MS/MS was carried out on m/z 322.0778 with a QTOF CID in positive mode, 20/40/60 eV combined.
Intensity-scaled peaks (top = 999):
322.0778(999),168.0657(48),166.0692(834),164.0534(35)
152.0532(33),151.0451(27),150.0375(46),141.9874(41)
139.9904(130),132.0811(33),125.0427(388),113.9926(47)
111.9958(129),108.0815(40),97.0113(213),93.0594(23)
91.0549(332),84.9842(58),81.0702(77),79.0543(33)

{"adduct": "[M+H]+", "formula": "C15H16ClN3OS", "smiles": "Cc1nc2c(s1)CCCC2CNC(=O)c1ccncc1Cl"}
